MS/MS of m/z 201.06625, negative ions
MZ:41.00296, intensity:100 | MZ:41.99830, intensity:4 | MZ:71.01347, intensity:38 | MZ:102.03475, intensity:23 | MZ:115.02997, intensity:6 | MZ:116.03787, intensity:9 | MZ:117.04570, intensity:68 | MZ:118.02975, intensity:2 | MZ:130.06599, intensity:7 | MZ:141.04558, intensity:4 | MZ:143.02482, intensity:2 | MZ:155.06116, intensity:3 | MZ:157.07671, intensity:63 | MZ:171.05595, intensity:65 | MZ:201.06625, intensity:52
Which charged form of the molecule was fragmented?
[M-H]-
Formulas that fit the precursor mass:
C8H14ClF3 (-0.4 ppm), C6H11ClN6 (+0.8 ppm), C11H10N2O2 (-3.5 ppm); 4 CHNOPSFCl formulas within 5 ppm
Which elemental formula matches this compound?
C11H10N2O2
So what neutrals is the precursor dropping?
CH2O (formaldehyde) to 171.05595
What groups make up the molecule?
carboxylic acid, aniline nitrogen, nitrile, benzene ring
In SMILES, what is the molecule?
N#Cc1ccccc1N1CC(C(=O)O)C1
Instrument:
Orbitrap ID-X, MSn scans merged into one pseudo-MS2
Collision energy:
merged NCE 20/30/40/60
